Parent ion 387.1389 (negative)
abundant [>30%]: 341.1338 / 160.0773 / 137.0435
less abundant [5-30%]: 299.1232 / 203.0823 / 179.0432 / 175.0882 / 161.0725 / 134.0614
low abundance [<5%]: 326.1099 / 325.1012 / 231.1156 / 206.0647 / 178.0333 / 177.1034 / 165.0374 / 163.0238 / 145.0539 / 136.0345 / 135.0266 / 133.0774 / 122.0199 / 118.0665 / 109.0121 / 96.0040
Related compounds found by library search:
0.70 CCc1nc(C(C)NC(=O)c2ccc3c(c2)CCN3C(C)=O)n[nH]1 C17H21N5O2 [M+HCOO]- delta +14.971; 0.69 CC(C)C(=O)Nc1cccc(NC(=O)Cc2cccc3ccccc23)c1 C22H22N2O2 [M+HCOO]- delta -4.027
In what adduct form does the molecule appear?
[M+HCOO]-
Top-ranked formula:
C19H22N2O2S
For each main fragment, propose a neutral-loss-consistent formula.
341.1338 C19H21N2O2S-; 299.1232 C17H19N2OS-; 203.0823 C11H11N2O2-; 160.0773 C10H10NO-; 137.0435 C8H9S-
How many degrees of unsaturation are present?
10
Structure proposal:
CC(=O)Nc1cccc(C(C)NC(=O)C2CC2c2ccc(C)s2)c1
MS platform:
Bruker timsTOF Pro 2
Which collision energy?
40 eV
Collision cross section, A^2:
199.6
